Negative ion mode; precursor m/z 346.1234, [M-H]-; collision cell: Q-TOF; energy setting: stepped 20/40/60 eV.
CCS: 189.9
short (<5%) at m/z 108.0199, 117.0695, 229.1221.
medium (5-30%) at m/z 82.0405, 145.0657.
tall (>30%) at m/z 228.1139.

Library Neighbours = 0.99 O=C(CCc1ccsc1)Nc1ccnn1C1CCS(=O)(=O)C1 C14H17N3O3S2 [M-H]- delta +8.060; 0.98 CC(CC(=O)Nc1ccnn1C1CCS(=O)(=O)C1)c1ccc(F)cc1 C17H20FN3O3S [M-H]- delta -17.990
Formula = C17H21N3O3S
Rdbe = 9
Groups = amide, sulfone, benzene ring, pyrazole
Smiles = Cc1cccc(CCC(=O)Nc2ccnn2C2CCS(=O)(=O)C2)c1
